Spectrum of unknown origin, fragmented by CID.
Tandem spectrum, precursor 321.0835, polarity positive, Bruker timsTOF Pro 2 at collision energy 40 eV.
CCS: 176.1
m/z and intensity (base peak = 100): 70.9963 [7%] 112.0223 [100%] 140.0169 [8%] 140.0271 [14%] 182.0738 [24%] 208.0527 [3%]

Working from [M+H]+: M = 321.0835 - 1.0073 = 320.0762 Da.
Of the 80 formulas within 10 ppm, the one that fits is C16H17ClN2OS (+3.8 ppm, RDBE 9).
Key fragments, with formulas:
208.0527 C11H11ClNO+, loss of C5H7NS
182.0738 C10H13ClN+, loss of C6H5NOS
140.0271 C7H7ClN+, loss of C9H11NOS
140.0169 C6H6NOS+, loss of C10H12ClN
112.0223 C5H6NS+, loss of C11H12ClNO
Output: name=1-(4-chloro-3,3-dimethyl-2,3-dihydro-1H-indol-1-yl)-2-(2-methyl-1,3-thiazol-4-yl)ethan-1-one; formula=C16H17ClN2OS; smiles=Cc1nc(CC(=O)N2CC(C)(C)c3c(Cl)cccc32)cs1
